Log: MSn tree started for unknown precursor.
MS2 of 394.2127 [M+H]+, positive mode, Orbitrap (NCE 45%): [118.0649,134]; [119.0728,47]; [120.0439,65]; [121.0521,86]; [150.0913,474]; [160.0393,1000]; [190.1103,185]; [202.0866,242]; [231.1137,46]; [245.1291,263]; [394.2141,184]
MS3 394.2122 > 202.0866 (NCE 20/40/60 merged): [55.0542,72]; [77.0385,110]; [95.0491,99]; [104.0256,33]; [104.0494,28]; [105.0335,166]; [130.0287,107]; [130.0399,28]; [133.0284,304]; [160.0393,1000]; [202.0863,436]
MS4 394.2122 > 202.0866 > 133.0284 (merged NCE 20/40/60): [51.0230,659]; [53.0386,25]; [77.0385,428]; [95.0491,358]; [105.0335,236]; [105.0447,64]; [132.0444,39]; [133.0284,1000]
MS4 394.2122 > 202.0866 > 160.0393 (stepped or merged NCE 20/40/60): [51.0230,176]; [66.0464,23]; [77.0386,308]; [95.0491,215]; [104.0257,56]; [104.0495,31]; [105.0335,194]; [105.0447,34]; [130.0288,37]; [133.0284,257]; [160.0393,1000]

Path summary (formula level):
C23H28N3O3+ -(C11H16N2O)-> C12H12NO2+ -(C4H7N)-> C8H5O2+
C23H28N3O3+ -(C11H16N2O)-> C12H12NO2+ -(C3H6)-> C9H6NO2+
Molecular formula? C23H27N3O3. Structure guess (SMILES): COc1ccccc1N1CCN(CCCCN2C(=O)c3ccccc3C2=O)CC1.
